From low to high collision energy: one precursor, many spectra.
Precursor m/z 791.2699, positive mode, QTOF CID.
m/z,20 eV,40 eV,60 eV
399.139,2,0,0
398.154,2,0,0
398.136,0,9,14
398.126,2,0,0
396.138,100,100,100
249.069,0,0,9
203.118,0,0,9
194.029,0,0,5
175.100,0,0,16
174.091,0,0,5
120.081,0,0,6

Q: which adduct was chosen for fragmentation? [2M+H]+
Fragment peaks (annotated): 396.138 C21H22N3O3S+
What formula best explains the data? C21H21N3O3S
What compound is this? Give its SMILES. Cc1cccc(N2CCC(N(C)S(=O)(=O)c3cccc4cnccc34)C2=O)c1
Identity: N-methyl-N-[1-(3-methylphenyl)-2-oxopyrrolidin-3-yl]isoquinoline-5-sulfonamide
